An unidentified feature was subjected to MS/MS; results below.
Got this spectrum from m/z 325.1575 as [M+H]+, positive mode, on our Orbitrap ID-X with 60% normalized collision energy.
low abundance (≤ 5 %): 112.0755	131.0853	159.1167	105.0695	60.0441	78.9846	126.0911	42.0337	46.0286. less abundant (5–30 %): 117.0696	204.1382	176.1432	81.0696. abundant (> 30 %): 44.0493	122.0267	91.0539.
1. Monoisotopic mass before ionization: 324.1508
2. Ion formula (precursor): C16H25N2O3S+
3. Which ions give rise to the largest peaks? 122.0267 C3H8NO2S+, 91.0539 C7H7+, 44.0493 C2H6N+
4. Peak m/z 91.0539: C7H7+
5. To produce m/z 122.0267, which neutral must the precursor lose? C13H17NO
6. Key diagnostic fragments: 91.0539 = benzyl/tropylium
7. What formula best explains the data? C16H24N2O3S
8. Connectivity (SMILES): CN(CC(=O)N1CCCCC(c2ccccc2)C1)S(C)(=O)=O
